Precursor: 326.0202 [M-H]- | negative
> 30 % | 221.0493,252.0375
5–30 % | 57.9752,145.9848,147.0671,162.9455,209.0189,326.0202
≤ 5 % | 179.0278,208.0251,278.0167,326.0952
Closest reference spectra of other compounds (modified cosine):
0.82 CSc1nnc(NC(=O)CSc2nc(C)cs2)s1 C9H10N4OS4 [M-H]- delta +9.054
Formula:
C11H13N5OS3
Compound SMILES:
CSc1nnc(NC(=O)CSc2nc(C)cc(C)n2)s1
Which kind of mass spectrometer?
Orbitrap ID-X
Energy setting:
20% (normalized)
